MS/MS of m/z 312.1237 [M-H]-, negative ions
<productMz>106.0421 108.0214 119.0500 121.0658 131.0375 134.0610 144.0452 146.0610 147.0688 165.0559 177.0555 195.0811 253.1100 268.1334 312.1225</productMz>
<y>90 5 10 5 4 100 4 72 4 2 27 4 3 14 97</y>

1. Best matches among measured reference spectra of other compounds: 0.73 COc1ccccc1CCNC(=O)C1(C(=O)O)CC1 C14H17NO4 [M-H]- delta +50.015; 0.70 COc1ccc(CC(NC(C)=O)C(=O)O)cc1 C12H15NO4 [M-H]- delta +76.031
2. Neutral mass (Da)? 313.1314
3. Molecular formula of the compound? C18H19NO4
4. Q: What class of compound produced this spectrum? Carboxylic acids and derivatives / Amino acids, peptides, and analogues
5. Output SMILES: COc1ccccc1CC(C(=O)O)N(C)C(=O)c1ccccc1
6. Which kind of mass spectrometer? Orbitrap ID-X
7. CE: stepped or merged NCE 20/30/60
